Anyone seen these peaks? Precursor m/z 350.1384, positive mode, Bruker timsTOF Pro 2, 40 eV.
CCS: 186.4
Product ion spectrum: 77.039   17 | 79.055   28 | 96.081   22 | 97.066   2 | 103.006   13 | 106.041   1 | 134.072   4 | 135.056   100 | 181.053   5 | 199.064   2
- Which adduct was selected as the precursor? [M+H]+
- Empirical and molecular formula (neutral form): C16H20ClN5O2
- SMILES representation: O=C(NC1CC(Cn2cc(Cl)cn2)CC1O)c1cc(C2CC2)[nH]n1
